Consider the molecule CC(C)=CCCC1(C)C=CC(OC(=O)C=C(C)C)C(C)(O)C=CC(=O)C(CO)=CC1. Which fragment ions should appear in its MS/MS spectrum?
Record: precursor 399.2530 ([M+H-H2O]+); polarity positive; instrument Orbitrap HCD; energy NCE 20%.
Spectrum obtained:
strong (>30%): 83.0488 [C5H7O+]
medium (5-30%): 255.1744 [C18H23O+] 271.2058 [C19H27O+] 281.1903 [C20H25O+] 299.2010 [C20H27O2+] 381.2433 [C25H33O3+] 399.2534 [C25H35O4+]
weak (<5%): 253.1952 [C19H25+]
